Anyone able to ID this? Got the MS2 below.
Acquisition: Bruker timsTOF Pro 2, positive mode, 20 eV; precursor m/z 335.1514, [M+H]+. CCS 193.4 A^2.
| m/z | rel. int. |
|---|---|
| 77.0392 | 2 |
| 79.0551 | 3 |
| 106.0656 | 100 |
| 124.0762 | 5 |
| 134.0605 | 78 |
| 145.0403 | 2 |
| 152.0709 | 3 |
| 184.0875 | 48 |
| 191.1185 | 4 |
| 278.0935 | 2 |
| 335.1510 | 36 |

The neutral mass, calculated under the [M+H]+ assumption, is 335.1514 - 1.0073 = 334.1441 Da.
formula_candidates=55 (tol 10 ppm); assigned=C19H18N4O2; error=+3.4 ppm; rdbe=13
Working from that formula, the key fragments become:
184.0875 C11H10N3+, loss of C8H9NO2
134.0605 C8H8NO+, loss of C11H11N3O
106.0656 C7H8N+, loss of C12H11N3O2
Here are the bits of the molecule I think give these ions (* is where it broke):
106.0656 *c1ccc(C)c(C)n1
Answer: C19H18N4O2, C1(NC(=O)c2ccc(-c3noc(-c4ccc(C)c(C)n4)n3)cc2)CC1
